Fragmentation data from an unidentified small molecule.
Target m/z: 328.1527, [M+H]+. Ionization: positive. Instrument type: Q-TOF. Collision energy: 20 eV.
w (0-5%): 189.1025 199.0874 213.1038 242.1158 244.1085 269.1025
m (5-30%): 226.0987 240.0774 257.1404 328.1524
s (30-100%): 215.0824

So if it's [M+H]+, the molecule itself is 328.1527 - 1.0073 = 327.1454 Da.
Within 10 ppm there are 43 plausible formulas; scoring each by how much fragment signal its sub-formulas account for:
C12H18FN7O3 -0.3 ppm, 100%
C10H20F3N7S +0.4 ppm, 99%
C15H17N7O2 +3.2 ppm, 100%
Candidate C15H17N7O2 preferred (+3.2 ppm, RDBE 11); candidates such as C12H18FN7O3 achieve the same coverage only with more heteroatom kinds.
Annotated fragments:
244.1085 C13H14N3O2+, loss of C2H4N4
226.0987 C13H12N3O+, loss of C2H6N4O
215.0824 C12H11N2O2+, loss of C3H7N5
Possible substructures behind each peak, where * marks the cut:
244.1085 *CNC(=O)c1cc(C)n(-c2ccc(OC)cc2)n1
215.0824 *C(=O)c1cc(C)n(-c2ccc(OC)cc2)n1
What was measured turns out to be COc1ccc(-n2nc(C(=O)NCc3nnn(C)n3)cc2C)cc1, i.e. C15H17N7O2.
